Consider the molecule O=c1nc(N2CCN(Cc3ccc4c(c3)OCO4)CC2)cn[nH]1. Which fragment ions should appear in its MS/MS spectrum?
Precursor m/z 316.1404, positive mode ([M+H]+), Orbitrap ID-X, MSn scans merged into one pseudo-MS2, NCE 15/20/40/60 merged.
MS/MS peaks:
# STRONG (30-100%)
51.023 77.038 135.044
# MEDIUM (5-30%)
79.054 95.049 105.033 105.045 316.140
# WEAK (0-5%)
53.039
